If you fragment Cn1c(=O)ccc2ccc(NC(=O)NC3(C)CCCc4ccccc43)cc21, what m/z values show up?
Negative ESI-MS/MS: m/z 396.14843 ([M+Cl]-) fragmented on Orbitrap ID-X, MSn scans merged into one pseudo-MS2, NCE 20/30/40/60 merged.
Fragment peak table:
130.05363 (3, C8H6N2-), 131.03764 (17), 157.04065 (4, C9H5N2O-), 158.04844 (58), 173.07179 (100, C10H9N2O-), 360.17105 (12, C22H22N3O2-), 396.14795 (3)
